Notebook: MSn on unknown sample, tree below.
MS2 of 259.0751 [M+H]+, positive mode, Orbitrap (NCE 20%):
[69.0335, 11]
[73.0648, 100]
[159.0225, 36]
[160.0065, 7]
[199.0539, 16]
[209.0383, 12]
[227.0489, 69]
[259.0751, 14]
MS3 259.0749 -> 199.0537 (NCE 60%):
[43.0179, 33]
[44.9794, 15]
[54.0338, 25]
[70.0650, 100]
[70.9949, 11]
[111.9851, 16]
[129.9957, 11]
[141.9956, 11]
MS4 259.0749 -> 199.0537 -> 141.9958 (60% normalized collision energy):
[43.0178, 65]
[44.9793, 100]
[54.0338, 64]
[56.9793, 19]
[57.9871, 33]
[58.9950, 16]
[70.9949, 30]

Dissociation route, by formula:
C10H15N2O4S+ -(C2H4O2)-> C8H11N2O2S+ -(C3H7N)-> C5H4NO2S+
Which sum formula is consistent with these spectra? C10H14N2O4S. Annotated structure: COC(C)(C)C(=O)NCc1nc(C(=O)O)cs1.
